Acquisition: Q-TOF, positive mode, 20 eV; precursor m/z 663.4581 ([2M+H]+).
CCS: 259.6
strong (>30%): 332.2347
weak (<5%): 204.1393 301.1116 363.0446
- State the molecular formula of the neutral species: C19H29N3O2
- Total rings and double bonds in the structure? 7
- Proposed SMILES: CCC(Cc1ccc(C)cc1)N(C)C(=O)NC1CCC(=O)N(C)C1
- What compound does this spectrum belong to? 3-methyl-1-(1-methyl-6-oxopiperidin-3-yl)-3-[1-(4-methylphenyl)butan-2-yl]urea
